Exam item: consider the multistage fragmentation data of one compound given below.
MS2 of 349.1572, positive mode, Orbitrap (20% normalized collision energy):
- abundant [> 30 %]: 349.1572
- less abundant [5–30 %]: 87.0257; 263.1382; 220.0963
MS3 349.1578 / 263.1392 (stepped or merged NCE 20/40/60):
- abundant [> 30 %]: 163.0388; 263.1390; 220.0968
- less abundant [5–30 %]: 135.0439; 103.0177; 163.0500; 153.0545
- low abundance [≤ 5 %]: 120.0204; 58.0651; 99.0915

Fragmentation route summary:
C18H25N2O3S+, minus C4H6S gives C14H19N2O3+
Question: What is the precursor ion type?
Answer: [M+H]+
Question: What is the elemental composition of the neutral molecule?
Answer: C18H24N2O3S
Question: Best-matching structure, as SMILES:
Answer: COC(=O)c1ccc(C(=O)N2CCCN(C3CCSC3)CC2)cc1
